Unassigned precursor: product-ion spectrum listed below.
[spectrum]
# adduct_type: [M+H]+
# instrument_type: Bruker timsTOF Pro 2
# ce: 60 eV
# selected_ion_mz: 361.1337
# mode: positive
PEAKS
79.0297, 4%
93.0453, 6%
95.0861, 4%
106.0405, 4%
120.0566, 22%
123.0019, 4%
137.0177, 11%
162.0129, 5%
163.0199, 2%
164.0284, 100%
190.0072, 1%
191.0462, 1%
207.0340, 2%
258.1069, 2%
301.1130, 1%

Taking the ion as [M+H]+, the neutral mass is 361.1337 - 1.0073 = 360.1264 Da.
Mass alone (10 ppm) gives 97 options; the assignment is C17H20N4O3S, error +2.3 ppm, RDBE 10.
Diagnostic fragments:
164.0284 C7H6N3S+, loss of C10H15NO3
162.0129 C7H4N3S+, loss of C10H17NO3
95.0861 C7H11+, loss of C10H10N4O3S
79.0297 C4H3N2+, loss of C13H18N2O3S
Possible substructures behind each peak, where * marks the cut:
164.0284 *c1cnc(-c2ncccn2)s1
162.0129 *c1cnc(-c2ncccn2)s1
95.0861 *C1(*)CCCCCC1
79.0297 *c1ncccn1
Solution: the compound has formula C17H20N4O3S and SMILES COC(=O)C1(NC(=O)c2cnc(-c3ncccn3)s2)CCCCCC1.
